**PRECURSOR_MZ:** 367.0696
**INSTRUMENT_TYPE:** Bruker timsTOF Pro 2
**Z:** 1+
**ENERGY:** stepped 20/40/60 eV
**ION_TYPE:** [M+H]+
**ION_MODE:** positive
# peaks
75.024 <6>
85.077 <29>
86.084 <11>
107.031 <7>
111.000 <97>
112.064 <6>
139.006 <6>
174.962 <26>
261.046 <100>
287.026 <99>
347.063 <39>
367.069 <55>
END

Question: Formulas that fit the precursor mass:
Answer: C16H19N2O2PS2 (-0.6 ppm), C14H17ClF2N2O3S (+1.8 ppm), C11H16Cl2N6O4 (+3.6 ppm); 166 CHNOPSFCl formulas within 10 ppm
Question: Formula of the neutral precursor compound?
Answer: C14H17ClF2N2O3S
Question: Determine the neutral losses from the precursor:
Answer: FH (hydrogen fluoride) to 347.063
Question: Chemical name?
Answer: 1-[4-(3-chlorobenzenesulfonyl)piperazin-1-yl]-3,3-difluorobutan-1-one
Question: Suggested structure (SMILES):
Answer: CC(F)(F)CC(=O)N1CCN(S(=O)(=O)c2cccc(Cl)c2)CC1
